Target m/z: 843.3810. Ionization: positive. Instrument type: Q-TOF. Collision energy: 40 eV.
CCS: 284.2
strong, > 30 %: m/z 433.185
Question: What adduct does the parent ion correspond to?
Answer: [2M+Na]+
Question: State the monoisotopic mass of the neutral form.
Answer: 410.1954
Question: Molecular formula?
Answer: C22H26N4O4
